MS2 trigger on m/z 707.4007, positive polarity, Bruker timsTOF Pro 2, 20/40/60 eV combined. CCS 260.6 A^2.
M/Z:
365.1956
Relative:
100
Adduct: [2M+Na]+
Neutral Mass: 342.2056
Formula: C19H26N4O2
Precursor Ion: C38H52N8NaO4+
Fragments: 365.1956 C19H26N4NaO2+
